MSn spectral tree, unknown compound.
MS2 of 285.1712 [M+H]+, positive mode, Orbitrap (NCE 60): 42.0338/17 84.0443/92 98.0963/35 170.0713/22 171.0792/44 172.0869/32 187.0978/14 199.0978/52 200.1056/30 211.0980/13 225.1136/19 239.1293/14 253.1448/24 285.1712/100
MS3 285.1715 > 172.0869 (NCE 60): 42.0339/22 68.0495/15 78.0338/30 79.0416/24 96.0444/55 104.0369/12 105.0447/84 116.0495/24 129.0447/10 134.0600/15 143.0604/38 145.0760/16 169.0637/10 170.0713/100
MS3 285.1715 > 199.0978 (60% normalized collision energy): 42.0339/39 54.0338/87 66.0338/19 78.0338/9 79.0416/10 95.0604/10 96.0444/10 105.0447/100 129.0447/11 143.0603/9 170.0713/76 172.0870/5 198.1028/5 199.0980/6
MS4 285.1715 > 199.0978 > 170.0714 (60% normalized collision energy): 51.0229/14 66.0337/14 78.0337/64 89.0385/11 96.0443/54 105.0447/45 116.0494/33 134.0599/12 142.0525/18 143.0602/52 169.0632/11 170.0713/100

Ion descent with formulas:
C16H21N4O+ -(C6H11NO)-> C10H10N3+
C16H21N4O+ -(C5H10O)-> C11H11N4+ -(CH3N)-> C10H8N3+
{"formula": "C16H20N4O", "smiles": "Cc1cc(N2CCC(CO)CC2)nc(-c2cccnc2)n1"}
